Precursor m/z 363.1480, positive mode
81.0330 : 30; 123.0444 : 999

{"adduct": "[M+H]+", "formula": "C19H23ClN2O3", "precursor_ion": "C19H24ClN2O3+", "groups": "amide, tertiary amine, benzene ring, morpholine, furan, aryl chloride", "smiles": "C1CN(C(CNC(=O)c2cc(C)oc2C)c2ccccc2Cl)CCO1", "instrument": "Bruker timsTOF Pro 2", "collision_energy": "40 eV", "ccs": "185.8"}
